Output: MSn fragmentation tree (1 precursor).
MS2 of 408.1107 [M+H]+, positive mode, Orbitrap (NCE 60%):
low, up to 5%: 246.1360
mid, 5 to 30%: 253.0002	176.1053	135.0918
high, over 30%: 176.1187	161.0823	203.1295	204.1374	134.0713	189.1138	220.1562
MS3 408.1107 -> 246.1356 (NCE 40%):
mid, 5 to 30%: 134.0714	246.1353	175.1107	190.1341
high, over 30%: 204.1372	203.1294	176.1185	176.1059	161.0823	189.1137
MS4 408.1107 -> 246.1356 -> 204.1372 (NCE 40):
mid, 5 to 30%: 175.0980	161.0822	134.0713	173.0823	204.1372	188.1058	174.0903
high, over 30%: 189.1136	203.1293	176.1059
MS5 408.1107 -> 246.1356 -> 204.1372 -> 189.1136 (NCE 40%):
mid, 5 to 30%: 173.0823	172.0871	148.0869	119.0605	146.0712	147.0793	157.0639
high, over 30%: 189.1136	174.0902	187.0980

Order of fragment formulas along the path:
C17H20Cl2N7O+ -(C5H4Cl2N2)-> C12H16N5O+ -(CNO)-> C11H16N4+ -(CH3)-> C10H13N4+
Question: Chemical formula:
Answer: C17H19Cl2N7O
Question: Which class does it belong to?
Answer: Organoheterocyclic compounds > Pyrazolopyridines
Question: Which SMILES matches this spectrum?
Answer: Cc1nn(C)c2nc(NNC(=O)Nc3cc(Cl)nc(Cl)c3)cc(C(C)C)c12
